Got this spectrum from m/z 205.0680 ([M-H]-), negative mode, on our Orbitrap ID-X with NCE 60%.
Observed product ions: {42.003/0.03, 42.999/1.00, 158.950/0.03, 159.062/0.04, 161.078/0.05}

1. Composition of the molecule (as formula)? C10H11BO4
2. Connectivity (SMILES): O=C(O)CCc1cccc2c1B(O)OC2
